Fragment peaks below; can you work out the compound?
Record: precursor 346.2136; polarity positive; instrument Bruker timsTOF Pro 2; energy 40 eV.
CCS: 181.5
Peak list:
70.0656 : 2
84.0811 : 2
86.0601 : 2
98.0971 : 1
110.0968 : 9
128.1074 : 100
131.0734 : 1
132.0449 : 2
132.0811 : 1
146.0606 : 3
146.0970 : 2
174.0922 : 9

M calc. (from [M+H]+): 346.2136 - 1.0073 = 345.2063 Da
Tolerance 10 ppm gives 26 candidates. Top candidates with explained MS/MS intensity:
C12H27N9OS +1.1 ppm, 89%
C19H27N3O3 +3.1 ppm, 100%
C13H28N7O2P +6.1 ppm, 89%
C24H27NO -8.5 ppm, 100%
Fragment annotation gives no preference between C19H27N3O3 and C24H27NO; C19H27N3O3 is the formula (+3.1 ppm, RDBE 8).
Explaining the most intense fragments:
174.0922 C11H12NO+, loss of C8H16N2O2
146.0606 C9H8NO+, loss of C10H20N2O2
128.1074 C7H14NO+, loss of C12H14N2O2
110.0968 C7H12N+, loss of C12H16N2O3
This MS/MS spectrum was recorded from CC1CN(CC(=O)NCc2cccc(NC(=O)C3CC3)c2)CC(C)O1, which has the formula C19H27N3O3.
